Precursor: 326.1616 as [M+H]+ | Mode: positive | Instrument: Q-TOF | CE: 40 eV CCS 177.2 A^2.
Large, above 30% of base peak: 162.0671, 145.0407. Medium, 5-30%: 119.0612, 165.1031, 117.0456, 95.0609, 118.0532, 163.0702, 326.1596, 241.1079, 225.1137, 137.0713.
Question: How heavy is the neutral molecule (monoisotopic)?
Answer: 325.1539
Question: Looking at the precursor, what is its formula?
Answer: C17H20N5O2+
Question: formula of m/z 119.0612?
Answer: C7H7N2+
Question: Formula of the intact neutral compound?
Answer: C17H19N5O2
Question: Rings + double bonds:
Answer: 11
Question: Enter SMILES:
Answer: Cn1cc(C2OCCCC2NC(=O)c2cccc3nccn23)cn1
